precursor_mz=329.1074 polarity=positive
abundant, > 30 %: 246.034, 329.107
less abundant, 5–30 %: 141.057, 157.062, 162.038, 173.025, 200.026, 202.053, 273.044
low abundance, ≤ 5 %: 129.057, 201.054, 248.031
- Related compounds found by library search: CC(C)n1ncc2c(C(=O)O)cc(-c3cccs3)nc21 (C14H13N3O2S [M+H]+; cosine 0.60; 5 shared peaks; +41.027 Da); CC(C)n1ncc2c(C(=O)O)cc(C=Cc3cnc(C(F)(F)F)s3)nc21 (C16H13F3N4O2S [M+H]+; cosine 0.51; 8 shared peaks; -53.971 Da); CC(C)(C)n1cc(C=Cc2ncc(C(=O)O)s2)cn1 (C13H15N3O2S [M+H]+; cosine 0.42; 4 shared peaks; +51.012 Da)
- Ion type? [M+H]+
- What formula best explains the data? C16H16N4O2S
- Give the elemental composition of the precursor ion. C16H17N4O2S+
- Exercise: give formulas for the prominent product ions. 273.044 C12H9N4O2S+, 201.054 C10H7N3O2+
- Canonical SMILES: CCC(C)n1ncc2c(C(=O)O)cc(C=Cc3cncs3)nc21
- MS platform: Bruker timsTOF Pro 2
- Which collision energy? 20/40/60 eV combined
- CCS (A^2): 191.2
